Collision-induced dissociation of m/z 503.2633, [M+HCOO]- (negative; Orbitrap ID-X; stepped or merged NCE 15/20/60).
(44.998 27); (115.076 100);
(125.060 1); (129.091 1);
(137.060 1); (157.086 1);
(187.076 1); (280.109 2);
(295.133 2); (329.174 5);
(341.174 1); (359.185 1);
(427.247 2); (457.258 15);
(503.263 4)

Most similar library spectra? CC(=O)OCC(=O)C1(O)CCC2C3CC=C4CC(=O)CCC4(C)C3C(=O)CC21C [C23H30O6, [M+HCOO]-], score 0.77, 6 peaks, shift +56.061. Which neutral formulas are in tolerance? C21H43ClO8 (+1.0 ppm), C13H32F6N10O (-3.0 ppm), C27H38O6 (-3.8 ppm); 57 CHNOPSFCl formulas within 5 ppm. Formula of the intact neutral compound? C27H38O6. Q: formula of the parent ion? C28H39O8-. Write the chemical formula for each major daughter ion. 457.258 C27H37O6-; 329.174 C20H25O4-; 115.076 C6H11O2-; 44.998 CHO2-. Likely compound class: Steroids and steroid derivatives / Pregnane steroids. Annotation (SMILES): CC(C)(C)CC(=O)OCC(=O)C1(O)CCC2C3CCC4=CC(=O)C=CC4(C)C3C(O)CC21C. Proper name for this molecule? prednisolone tebutate.
